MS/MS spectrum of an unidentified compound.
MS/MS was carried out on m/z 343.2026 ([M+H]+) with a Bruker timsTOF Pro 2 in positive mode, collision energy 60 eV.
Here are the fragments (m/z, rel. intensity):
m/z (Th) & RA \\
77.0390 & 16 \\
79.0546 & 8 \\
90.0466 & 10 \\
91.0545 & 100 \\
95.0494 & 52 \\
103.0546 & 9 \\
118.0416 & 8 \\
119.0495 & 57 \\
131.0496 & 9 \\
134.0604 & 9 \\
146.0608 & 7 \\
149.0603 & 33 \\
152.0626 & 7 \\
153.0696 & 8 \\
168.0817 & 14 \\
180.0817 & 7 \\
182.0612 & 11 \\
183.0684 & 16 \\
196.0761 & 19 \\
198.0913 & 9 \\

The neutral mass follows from [M+H]+ as 343.2026 - 1.0073 = 342.1953 Da.
Even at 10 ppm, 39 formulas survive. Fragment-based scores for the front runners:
C17H27FN2O4 -0.5 ppm, 77%
C20H26N2O3 +2.9 ppm, 98%
C15H27ClN6O +5.4 ppm, 77%
C14H27N6O2P +5.9 ppm, 86%
C13H23FN8O2 +7.4 ppm, 88%
Highest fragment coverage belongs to C20H26N2O3, which deviates by +2.9 ppm and has RDBE 9.
Candidate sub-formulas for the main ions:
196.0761 C13H10NO+, loss of C7H17NO2
149.0603 C9H9O2+, loss of C11H18N2O
119.0495 C8H7O+, loss of C12H20N2O2
95.0494 C6H7O+, loss of C14H20N2O2
91.0545 C7H7+, loss of C13H20N2O3; benzyl/tropylium
Fragment-to-structure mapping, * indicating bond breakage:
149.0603 *C(=O)c1ccccc1COC
119.0495 *c1ccccc1COC
95.0494 *C(*)c1ccc(C)o1
91.0545 *Cc1ccccc1*
Result: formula C20H26N2O3, SMILES COCc1ccccc1C(=O)NCC(c1ccc(C)o1)N1CCCC1
FYI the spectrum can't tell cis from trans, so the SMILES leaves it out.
